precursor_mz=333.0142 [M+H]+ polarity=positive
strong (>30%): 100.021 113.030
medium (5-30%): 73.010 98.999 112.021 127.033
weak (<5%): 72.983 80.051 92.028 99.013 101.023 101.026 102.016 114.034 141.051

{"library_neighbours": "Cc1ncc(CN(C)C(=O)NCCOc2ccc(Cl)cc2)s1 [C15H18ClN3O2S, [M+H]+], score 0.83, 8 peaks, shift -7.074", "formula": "C12H13ClN2O3S2", "fragments": "127.033 C5H7N2S+, 113.030 C5H7NS+, 112.021 C5H6NS+, 100.021 C4H6NS+, 98.999 C5H4Cl+", "smiles": "Cc1ncsc1CN(C)S(=O)(=O)c1cccc(Cl)c1O", "instrument": "Bruker timsTOF Pro 2", "collision_energy": "60 eV", "ccs": "169.4"}
